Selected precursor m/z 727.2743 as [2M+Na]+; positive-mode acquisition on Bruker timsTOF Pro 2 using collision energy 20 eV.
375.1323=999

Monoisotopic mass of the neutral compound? 352.1423
Composition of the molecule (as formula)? C20H20N2O4
Double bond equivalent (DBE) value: 12
